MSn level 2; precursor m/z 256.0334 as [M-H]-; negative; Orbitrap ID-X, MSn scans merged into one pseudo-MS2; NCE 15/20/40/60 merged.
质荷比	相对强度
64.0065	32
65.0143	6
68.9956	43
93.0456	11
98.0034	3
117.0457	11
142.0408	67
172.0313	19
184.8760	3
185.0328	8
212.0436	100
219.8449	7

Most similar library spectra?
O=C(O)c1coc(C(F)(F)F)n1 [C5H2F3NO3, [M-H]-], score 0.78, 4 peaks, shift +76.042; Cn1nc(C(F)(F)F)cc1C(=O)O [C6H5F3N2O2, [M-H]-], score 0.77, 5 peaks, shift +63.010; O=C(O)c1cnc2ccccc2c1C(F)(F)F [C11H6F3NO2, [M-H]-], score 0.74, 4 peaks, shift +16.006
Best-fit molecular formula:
C10H6F3N3O2
Main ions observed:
212.0436 C9H5F3N3-, 172.0313 C9H3FN3-, 142.0408 C8H4N3-, 68.9956 CF3-, 64.0065 C3N2-
Which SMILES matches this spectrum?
O=C(O)c1cnn(-c2ccccn2)c1C(F)(F)F
